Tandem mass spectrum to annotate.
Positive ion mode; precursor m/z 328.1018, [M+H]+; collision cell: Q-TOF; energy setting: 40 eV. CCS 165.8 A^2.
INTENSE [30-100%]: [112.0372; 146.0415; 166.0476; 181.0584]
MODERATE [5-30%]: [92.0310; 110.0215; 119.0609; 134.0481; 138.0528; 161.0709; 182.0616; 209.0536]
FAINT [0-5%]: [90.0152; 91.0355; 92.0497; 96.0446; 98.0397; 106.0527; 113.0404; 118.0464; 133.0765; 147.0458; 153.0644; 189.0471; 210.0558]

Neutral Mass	327.0943
Precursor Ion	C13H13F3N5O2+
Fragments	166.0476 C6H7F3NO+; 146.0415 C6H6F2NO+; 138.0528 C5H7F3N+; 118.0464 C5H6F2N+; 112.0372 C3H5F3N+; 110.0215 C3H3F3N+; 96.0446 C5H6NO+; 92.0310 C3H4F2N+
Formula	C13H12F3N5O2
Rdbe	9
Groups	lactam, benzene ring, trifluoromethyl
Smiles	O=C1C(n2nnn(-c3ccccc3)c2=O)CCN1CC(F)(F)F
Name	1-[2-oxo-1-(2,2,2-trifluoroethyl)pyrrolidin-3-yl]-4-phenyl-4,5-dihydro-1H-1,2,3,4-tetrazol-5-one
